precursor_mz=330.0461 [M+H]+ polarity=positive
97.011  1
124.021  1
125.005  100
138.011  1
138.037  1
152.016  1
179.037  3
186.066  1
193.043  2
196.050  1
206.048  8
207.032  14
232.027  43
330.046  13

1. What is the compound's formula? C16H12ClN3OS
2. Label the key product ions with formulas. 232.027 C11H7ClN3O+; 206.048 C10H9ClN3+; 125.005 C6H5OS+
3. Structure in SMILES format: Cc1ccc(C(=O)Nc2cnc(-c3cccc(Cl)c3)nc2)s1
4. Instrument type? Orbitrap ID-X
5. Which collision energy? NCE 45
